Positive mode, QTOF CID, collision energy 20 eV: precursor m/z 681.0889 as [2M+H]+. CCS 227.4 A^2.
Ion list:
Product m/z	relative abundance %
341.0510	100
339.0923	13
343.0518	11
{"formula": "C14H17BrN2O3", "groups": "amide, lactam, methoxy, benzene ring, aryl bromide", "smiles": "COc1cc(Br)cc(CNC(=O)C2CCC(=O)NC2)c1"}
